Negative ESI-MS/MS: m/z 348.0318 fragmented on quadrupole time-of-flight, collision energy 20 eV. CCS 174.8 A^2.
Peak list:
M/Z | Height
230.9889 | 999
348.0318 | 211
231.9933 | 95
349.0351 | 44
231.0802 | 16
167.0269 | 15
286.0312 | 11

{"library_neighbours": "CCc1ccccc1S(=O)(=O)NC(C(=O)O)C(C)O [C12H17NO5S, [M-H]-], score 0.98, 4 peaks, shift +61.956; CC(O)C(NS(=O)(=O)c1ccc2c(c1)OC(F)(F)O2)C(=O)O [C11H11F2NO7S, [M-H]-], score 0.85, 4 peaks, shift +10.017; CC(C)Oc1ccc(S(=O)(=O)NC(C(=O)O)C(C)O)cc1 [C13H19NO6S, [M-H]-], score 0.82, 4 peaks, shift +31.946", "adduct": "[M-H]-", "candidate_formulas": "C13H16ClNO6S (+1.1 ppm), C11H7N7O7 (-4.6 ppm), C9H18Cl2FN5S2 (+7.5 ppm); 119 CHNOPSFCl formulas within 10 ppm", "formula": "C13H16ClNO6S", "precursor_ion": "C13H15ClNO6S-", "fragments": "230.9889 C9H8ClO3S-", "name": "(2S,3S)-2-(7-chloro-2-methyl-2,3-dihydro-1-benzofuran-5-sulfonamido)-3-hydroxybutanoic acid", "smiles": "CC1Cc2cc(S(=O)(=O)NC(C(=O)O)C(C)O)cc(Cl)c2O1"}
